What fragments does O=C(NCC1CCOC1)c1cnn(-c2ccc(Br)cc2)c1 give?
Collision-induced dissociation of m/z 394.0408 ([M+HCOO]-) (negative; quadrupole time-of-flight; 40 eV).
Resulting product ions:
mass/charge & Rel. Int. (%) & label \\
348.038 & 5 & C15H15BrN3O2- \\
348.029 & 2 &  \\
321.029 & 4 &  \\
220.972 & 100 & C9H6BrN2- \\
193.961 & 22 &  \\
169.961 & 8 &  \\
78.919 & 8 & Br- \\
